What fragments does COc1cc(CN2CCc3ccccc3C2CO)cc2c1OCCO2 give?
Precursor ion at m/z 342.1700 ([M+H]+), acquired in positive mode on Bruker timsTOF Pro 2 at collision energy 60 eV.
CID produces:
strong (>30%): 77.0388 92.0259 120.0208 153.0548 179.0708
medium (5-30%): 79.0546 80.0494 91.0543 108.0570 136.0524 138.0316 151.0756 161.0604
CCS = 183.6
